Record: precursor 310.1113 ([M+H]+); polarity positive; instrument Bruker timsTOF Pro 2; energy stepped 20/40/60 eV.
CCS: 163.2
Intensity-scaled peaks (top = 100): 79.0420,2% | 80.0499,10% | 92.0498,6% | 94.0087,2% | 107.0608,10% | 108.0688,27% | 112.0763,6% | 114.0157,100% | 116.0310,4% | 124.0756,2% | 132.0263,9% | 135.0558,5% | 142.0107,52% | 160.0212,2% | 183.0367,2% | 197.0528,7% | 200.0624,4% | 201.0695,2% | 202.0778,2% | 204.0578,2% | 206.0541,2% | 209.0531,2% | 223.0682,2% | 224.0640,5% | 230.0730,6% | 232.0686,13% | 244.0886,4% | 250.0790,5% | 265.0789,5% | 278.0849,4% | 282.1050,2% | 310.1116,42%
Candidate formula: C13H13F2N5O2. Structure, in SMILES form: COC1CN(C(=O)c2ncc(F)cc2F)CC1c1c[nH]nn1. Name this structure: 3,5-difluoro-2-[(3S,4S)-3-methoxy-4-(1H-1,2,3-triazol-4-yl)pyrrolidine-1-carbonyl]pyridine.
